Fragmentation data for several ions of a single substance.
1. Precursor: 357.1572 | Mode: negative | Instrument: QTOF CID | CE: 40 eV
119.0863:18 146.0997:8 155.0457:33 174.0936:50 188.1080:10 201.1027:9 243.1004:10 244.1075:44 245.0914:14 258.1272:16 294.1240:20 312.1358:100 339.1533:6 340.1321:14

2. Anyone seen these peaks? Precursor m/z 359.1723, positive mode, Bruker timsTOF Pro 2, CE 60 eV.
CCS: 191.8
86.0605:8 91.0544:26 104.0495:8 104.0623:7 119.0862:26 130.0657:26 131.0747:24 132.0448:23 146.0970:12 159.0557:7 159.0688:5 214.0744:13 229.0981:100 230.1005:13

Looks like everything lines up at 358.1645 from 357.1572 as [M-H]-, 358.1650 from 359.1723 as [M+H]+ neutral.
Q: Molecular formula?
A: C18H22N4O4
Q: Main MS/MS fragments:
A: from the [M-H]- precursor, 312.1358 C17H18N3O3-, 294.1240 C17H16N3O2-, 244.1075 C13H14N3O2-, 155.0457 C6H7N2O3-, 119.0863 C9H11-
Q: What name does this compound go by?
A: 3-hydroxy-1-{4-hydroxy-1-[3-(propan-2-yl)phenyl]-1H-pyrazole-3-carbonyl}pyrrolidine-3-carboxamide
Q: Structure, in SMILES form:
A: CC(C)c1cccc(-n2cc(O)c(C(=O)N3CCC(O)(C(N)=O)C3)n2)c1
